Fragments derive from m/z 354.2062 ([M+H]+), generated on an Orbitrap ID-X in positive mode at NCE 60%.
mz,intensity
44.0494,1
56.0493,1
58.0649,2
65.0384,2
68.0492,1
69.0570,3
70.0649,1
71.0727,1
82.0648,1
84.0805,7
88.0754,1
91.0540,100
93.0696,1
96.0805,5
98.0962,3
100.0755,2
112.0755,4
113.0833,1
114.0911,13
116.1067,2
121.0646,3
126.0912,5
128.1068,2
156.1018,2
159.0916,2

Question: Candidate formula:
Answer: C22H27NO3
Question: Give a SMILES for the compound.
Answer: Cc1ccccc1OCC(=O)N1CCCC(COCc2ccccc2)C1
